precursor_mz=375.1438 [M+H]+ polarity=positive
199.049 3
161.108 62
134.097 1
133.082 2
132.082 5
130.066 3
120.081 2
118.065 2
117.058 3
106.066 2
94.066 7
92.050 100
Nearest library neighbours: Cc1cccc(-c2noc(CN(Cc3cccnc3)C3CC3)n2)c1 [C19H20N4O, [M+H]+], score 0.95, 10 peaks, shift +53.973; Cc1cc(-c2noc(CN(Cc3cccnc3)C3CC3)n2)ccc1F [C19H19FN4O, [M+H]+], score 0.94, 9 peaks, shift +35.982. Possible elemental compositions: C14H28Cl2N2O5 (-2.7 ppm), C19H17F3N4O (+2.9 ppm), C19H23N2O4P (-8.1 ppm); 109 CHNOPSFCl formulas within 10 ppm. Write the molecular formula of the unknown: C19H17F3N4O. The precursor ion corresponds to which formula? C19H18F3N4O+. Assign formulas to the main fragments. 92.050 C6H6N+. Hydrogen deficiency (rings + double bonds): 12. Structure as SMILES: FC(F)(F)c1ccc(-c2noc(CN(Cc3cccnc3)C3CC3)n2)cc1. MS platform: Bruker timsTOF Pro 2. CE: 40 eV. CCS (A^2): 185.2.
